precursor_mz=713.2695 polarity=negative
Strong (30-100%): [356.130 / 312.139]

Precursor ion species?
[2M-H]-
Candidate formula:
C20H20FNO4
MS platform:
Bruker timsTOF Pro 2
Collision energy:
40 eV
CCS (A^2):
275.1
